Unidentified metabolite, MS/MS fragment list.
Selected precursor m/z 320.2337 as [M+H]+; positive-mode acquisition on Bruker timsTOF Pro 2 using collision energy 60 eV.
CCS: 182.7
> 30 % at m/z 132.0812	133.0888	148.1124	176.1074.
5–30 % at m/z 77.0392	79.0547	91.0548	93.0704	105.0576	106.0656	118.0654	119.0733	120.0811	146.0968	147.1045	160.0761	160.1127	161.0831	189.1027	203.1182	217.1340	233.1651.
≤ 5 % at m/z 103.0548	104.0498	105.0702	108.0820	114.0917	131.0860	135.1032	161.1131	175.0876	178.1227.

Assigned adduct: [M+H]+. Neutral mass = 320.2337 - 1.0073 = 319.2264 Da.
Candidate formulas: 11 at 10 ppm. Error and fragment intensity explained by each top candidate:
C18H29N3O2 +1.4 ppm, 95%
C11H26FN9O +6.2 ppm, 37%
C14H25N9 +9.8 ppm, 78%
No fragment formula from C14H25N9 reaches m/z 175.0876, yet C18H29N3O2 explains it as C10H11N2O+.
Scoring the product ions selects C18H29N3O2 (mass error +1.4 ppm, RDBE 6).
Peak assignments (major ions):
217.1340 C13H17N2O+, loss of C5H13NO
176.1074 C11H14NO+, loss of C7H16N2O
161.0831 C10H11NO+, loss of C8H19N2O
160.0761 C10H10NO+, loss of C8H20N2O
148.1124 C10H14N+, loss of C8H16N2O2
147.1045 C10H13N+, loss of C8H17N2O2
146.0968 C10H12N+, loss of C8H18N2O2
133.0888 C9H11N+, loss of C9H19N2O2
132.0812 C9H10N+, loss of C9H20N2O2
Matched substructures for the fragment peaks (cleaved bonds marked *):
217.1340 *CN(C)C(=O)c1ccc(C(C)C)nc1CC
176.1074 *C(=O)c1ccc(C(C)C)nc1CC
148.1124 *c1ccc(C(C)C)nc1CC
147.1045 *c1ccc(C(C)C)nc1CC
Confirmed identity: 2-ethyl-N-methyl-N-[2-(morpholin-4-yl)ethyl]-6-(propan-2-yl)pyridine-3-carboxamide, C18H29N3O2, CCc1nc(C(C)C)ccc1C(=O)N(C)CCN1CCOCC1
